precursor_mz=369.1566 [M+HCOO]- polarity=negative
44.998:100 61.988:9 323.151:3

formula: C18H20N4O2
groups: methoxy, urea, benzene ring, pyridine, indole
smiles: COCCn1cc(NC(=O)NCc2ccccn2)c2ccccc21
instrument: Orbitrap ID-X
collision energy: 20% (normalized)
